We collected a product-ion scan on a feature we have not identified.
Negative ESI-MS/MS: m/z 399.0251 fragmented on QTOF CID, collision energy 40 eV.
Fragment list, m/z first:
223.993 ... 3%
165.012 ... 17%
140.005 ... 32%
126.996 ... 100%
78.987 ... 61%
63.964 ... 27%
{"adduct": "[M-H]-", "formula": "C16H17ClN2O4S2", "smiles": "CC1(NC(=O)c2csc(COc3ccc(Cl)cc3)n2)CCS(=O)(=O)C1"}
